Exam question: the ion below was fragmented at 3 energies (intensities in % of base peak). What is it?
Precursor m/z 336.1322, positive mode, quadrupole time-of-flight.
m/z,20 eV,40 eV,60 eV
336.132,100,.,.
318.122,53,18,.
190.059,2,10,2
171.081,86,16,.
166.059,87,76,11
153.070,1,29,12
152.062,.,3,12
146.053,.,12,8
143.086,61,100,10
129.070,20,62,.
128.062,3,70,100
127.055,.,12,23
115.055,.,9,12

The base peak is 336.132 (C17H17F3N3O+) when the collision energy is low and 128.062 (C5H7FN3+) when it is high.
Ion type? [M+H]+. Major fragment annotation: 318.122 C17H15F3N3+; 190.059 C7H7F3N3+; 171.081 C12H11O+; 166.059 C5H7F3N3+; 153.070 C12H9+; 146.053 C5H6F2N3+; 143.086 C11H11+; 129.070 C10H9+. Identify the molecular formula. C17H16F3N3O. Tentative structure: O=C(Nc1ccn(CC(F)(F)F)n1)C1CC12CCc1ccccc12.
